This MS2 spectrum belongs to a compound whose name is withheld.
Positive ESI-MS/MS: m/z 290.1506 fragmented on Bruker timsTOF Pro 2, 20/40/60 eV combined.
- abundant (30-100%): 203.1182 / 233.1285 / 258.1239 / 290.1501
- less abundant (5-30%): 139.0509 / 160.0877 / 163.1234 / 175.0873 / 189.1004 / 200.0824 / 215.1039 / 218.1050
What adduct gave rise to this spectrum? [M+H]+. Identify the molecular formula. C15H19N3O3. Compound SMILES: COc1cc(C(=O)N(C)c2ccc(C)c(N(C)C)c2)on1.
